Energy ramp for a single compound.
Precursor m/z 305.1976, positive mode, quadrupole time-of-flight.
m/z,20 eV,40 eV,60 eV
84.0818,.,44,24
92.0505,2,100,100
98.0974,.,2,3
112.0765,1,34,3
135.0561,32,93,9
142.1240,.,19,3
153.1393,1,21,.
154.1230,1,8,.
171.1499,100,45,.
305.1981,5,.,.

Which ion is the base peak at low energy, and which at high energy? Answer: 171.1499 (C9H19N2O+) and 92.0505 (C6H6N+), respectively.
Adduct: [M+H]+
Fragments: 171.1499 C9H19N2O+, 153.1393 C9H17N2+, 142.1240 C8H16NO+, 135.0561 C7H7N2O+, 112.0765 C6H10NO+, 92.0505 C6H6N+, 84.0818 C5H10N+
Formula: C16H24N4O2
Smiles: CCCNC(=O)C1CCCN(C(=O)NCc2ccccn2)C1
